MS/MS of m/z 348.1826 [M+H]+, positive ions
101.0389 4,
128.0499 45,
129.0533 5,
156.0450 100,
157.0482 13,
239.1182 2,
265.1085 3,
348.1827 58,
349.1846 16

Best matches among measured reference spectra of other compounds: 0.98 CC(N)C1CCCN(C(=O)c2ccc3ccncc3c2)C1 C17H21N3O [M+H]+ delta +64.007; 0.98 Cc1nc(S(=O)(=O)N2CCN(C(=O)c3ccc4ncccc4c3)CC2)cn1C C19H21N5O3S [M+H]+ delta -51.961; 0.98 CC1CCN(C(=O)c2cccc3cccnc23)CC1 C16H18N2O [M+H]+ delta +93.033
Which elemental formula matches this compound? C20H21N5O
Substance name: 6-methyl-N-[1-(quinoline-8-carbonyl)piperidin-4-yl]pyridazin-3-amine
Top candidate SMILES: Cc1ccc(NC2CCN(C(=O)c3cccc4cccnc34)CC2)nn1
Which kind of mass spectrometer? Bruker timsTOF Pro 2
Which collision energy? stepped 20/40/60 eV
CCS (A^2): 178.7
